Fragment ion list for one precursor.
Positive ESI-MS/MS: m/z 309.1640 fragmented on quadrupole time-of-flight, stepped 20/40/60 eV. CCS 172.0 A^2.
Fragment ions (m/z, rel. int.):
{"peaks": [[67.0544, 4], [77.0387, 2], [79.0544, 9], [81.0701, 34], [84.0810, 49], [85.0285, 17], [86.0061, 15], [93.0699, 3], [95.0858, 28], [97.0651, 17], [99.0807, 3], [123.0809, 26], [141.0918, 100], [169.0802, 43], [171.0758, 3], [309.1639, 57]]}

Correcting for [M+H]+, the parent compound comes out at 309.1640 - 1.0073 = 308.1567 Da.
Got 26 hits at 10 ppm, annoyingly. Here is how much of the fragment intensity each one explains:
C13H25FN2O3S -0.9 ppm, 99%
C16H24N2O2S +2.8 ppm, 99%
C13H20N6O3 -9.6 ppm, 84%
Rather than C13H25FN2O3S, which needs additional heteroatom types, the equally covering C16H24N2O2S is selected (+2.8 ppm, RDBE 6).
Peak-by-peak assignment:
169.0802 C8H13N2S+, loss of C8H12O2
141.0918 C8H13O2+, loss of C8H12N2S
95.0858 C7H11+, loss of C9H14N2O2S
84.0810 C5H10N+, loss of C11H15NO2S; tetrahydropyridinium (piperidine type)
81.0701 C6H9+, loss of C10H16N2O2S
Correct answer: O=C(CCC1CCCCO1)N1CCCCC1c1nccs1 with formula C16H24N2O2S
